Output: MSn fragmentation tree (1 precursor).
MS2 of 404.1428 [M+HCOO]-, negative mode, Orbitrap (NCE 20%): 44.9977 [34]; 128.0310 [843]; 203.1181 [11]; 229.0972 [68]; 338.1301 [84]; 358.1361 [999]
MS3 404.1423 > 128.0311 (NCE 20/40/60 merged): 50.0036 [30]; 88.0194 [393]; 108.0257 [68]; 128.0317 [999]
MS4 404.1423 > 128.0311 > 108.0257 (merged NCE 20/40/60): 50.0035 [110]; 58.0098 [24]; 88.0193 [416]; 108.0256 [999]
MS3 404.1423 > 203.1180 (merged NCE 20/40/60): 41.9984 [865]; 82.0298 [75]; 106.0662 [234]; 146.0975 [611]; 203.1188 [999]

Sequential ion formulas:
C20H20F2N3O4- -(C14H16N2O4)-> C6H4F2N- -(FH)-> C6H3FN-
C20H20F2N3O4- -(C8H5F2NO3)-> C12H15N2O-
formula	C19H19F2N3O2
smiles	Cc1ccc(N2CC(CNC(=O)Nc3c(F)cccc3F)CC2=O)cc1
